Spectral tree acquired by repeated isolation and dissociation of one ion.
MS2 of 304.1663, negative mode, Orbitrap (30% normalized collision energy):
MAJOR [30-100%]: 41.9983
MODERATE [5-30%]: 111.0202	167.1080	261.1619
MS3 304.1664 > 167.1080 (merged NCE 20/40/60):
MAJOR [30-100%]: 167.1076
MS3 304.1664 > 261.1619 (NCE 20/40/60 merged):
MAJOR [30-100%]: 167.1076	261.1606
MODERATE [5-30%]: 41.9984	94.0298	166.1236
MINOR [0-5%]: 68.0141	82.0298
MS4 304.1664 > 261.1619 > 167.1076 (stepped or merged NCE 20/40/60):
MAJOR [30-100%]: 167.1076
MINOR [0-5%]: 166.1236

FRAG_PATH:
C16H22N3O3- -(CHNO)-> C15H21N2O2-
- So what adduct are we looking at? [M-H]-
- What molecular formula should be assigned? C16H23N3O3
- Which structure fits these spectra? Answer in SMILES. O=C(NCCn1ccc(=O)[nH]c1=O)C1CC1C1CCCCC1
